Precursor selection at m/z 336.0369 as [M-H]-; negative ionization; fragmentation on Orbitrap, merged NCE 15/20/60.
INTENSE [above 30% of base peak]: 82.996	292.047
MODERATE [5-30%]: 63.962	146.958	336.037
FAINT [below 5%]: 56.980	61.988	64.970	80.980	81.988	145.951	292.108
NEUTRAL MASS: 337.0442
PRECURSOR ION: C15H14NO4S2-
FRAGMENTS: 292.047 C14H14NO2S2-; 146.958 C4H3O2S2-; 82.996 C4H3S-; 80.980 C4HS-; 63.962 O2S-
NEUTRAL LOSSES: CO2 (carbon dioxide) to 292.047
FORMULA: C15H15NO4S2
RDBE: 9
GROUPS: carboxylic acid; sulfonamide; benzene ring; thiophene
SMILES: O=C(O)c1cc(S(=O)(=O)N(Cc2ccccc2)C2CC2)cs1
